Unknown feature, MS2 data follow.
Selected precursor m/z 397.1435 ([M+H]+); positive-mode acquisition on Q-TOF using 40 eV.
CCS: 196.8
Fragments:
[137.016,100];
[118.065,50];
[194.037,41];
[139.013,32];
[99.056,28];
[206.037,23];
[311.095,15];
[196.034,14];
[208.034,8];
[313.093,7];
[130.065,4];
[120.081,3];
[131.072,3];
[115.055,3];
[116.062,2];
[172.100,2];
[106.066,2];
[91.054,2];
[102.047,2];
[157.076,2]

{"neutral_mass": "396.1353", "fragments": "194.037 C10H9ClNO+; 118.065 C8H8N+; 99.056 C4H7N2O+", "formula": "C21H21ClN4O2", "smiles": "Cc1nc(CNc2ccccc2CN2CCNC2=O)oc1-c1ccc(Cl)cc1", "name": "1-{[2-({[5-(4-chlorophenyl)-4-methyl-1,3-oxazol-2-yl]methyl}amino)phenyl]methyl}imidazolidin-2-one"}
